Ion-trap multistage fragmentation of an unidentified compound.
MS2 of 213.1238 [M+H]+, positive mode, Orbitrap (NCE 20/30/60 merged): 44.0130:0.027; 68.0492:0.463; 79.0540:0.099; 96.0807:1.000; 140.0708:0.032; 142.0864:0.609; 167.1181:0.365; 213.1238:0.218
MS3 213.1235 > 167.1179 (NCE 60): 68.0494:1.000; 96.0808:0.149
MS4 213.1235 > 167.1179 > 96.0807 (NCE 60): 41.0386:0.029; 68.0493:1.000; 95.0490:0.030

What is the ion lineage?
C10H17N2O3+ -(CH2O2)-> C9H15N2O+ -(C3H5NO)-> C6H10N+
Composition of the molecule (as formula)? C10H16N2O3
Output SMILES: CCNC(=O)N1C2CCC(C2)C1C(=O)O
